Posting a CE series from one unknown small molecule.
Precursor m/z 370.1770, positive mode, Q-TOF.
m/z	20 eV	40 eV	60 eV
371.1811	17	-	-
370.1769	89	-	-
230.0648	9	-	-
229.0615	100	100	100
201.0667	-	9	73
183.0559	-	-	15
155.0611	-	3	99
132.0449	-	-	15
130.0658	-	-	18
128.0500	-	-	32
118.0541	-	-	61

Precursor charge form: [M+H]+
Fragment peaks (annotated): 229.0615 C12H9N2O3+; 201.0667 C11H9N2O2+; 183.0559 C11H7N2O+; 155.0611 C10H7N2+; 130.0658 C9H8N+; 128.0500 C9H6N+
Which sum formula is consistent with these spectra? C20H23N3O4
Structure, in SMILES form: Cc1c(C(=O)O)cnn1-c1ccc(C(=O)N(CC2CCOC2)C2CC2)cc1
